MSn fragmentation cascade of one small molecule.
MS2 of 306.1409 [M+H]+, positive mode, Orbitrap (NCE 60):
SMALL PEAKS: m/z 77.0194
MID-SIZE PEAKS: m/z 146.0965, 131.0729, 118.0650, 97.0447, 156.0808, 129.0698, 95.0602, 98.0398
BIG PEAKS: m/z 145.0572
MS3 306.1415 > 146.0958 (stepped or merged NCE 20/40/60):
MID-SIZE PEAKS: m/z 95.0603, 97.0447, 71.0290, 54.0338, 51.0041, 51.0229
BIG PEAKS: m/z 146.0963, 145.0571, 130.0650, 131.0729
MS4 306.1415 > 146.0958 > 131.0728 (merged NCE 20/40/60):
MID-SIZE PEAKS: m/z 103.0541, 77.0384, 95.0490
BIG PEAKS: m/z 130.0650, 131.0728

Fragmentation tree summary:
C16H18F2N3O+ -(C6H6F2N2O)-> C10H12N+ -(CH3)-> C9H9N+
formula	C16H17F2N3O
smiles	Cc1cc(C(F)F)nn1CC(=O)N1c2ccccc2CC1C
